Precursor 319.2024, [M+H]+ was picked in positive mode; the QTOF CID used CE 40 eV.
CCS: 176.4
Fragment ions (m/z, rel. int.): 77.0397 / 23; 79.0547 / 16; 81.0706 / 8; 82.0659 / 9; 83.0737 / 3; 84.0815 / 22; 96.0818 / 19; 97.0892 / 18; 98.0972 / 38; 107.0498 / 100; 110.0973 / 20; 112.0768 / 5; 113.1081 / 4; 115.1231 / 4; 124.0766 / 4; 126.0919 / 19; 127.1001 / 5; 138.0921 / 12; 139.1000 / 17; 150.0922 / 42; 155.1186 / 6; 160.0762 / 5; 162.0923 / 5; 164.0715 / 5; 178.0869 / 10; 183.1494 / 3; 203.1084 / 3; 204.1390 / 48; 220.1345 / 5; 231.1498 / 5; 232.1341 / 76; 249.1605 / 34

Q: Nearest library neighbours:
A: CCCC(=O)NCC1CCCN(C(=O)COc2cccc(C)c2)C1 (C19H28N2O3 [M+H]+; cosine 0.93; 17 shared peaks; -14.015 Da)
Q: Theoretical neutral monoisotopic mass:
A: 318.1943
Q: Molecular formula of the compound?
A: C18H26N2O3
Q: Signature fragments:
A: 84.0815 = tetrahydropyridinium (piperidine type); 77.0397 = phenyl
Q: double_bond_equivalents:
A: 7
Q: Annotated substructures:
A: amide, benzene ring, piperidine
Q: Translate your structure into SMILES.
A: N1(C(=O)COc2ccccc2)CCCC(CNC(=O)CCC)C1
